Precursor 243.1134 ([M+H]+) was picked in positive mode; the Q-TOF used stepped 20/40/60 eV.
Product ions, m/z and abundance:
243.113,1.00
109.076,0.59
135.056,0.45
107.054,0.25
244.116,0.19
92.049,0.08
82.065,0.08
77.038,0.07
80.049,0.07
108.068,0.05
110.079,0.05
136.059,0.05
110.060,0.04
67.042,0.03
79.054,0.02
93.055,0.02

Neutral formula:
C14H14N2O2
Predicted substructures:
amide; phenol; benzene ring; pyridine
Structural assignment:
Cc1ccncc1NC(=O)Cc1cccc(O)c1
